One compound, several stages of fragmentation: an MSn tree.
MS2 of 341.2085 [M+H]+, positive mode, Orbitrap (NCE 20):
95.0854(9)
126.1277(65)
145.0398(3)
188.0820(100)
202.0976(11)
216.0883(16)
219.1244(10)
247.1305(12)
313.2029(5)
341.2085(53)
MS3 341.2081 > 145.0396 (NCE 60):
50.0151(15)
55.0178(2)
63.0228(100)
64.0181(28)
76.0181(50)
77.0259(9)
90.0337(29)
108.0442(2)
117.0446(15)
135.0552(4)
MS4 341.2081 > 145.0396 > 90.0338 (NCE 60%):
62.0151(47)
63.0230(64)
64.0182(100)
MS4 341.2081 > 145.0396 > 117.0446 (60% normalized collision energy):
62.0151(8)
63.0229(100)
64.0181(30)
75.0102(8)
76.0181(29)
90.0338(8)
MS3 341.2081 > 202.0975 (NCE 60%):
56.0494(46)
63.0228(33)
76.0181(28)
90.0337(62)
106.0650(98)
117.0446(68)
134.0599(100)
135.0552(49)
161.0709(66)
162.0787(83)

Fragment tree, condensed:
C18H25N6O+ -(C10H20N4)-> C8H5N2O+ -(C2HNO)-> C6H4N+
C18H25N6O+ -(C10H20N4)-> C8H5N2O+ -(CO)-> C7H5N2+
C18H25N6O+ -(C7H13N3)-> C11H12N3O+
Determine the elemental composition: C18H24N6O
Elucidated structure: CN1CCN(C(=O)c2cncc(-n3ccnn3)c2)C2(CCCCC2)C1
